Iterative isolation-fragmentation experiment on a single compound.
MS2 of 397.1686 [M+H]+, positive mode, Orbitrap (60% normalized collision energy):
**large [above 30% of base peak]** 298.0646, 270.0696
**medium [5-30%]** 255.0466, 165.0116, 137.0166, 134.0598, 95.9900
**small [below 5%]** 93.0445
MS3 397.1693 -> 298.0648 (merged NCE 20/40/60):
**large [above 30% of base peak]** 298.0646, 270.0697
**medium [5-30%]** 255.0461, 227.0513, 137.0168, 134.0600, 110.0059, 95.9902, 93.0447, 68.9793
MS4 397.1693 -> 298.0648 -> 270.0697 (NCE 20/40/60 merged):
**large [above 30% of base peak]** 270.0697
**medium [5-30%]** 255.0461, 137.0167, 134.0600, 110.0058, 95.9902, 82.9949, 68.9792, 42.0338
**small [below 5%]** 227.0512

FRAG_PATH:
C21H25N4O2S+ -(C6H13N)-> C15H12N3O2S+ -(CO)-> C14H12N3OS+
- what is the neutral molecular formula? C21H24N4O2S
- Assigned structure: COc1ccc(-c2nc(C)c3c(N)c(C(=O)NC4CCCCC4)sc3n2)cc1
